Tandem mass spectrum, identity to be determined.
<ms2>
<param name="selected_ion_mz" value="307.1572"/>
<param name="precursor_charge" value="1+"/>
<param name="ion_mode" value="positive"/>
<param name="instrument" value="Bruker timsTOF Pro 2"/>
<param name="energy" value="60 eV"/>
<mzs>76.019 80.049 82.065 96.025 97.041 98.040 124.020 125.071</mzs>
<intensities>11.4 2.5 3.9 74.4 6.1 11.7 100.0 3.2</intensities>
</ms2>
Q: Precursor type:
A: [M+H]+
Q: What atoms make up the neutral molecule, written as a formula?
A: C15H19FN4O2
Q: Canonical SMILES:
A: CC(C)N1C(=O)NC2CN(C(=O)c3ccncc3F)CCC21
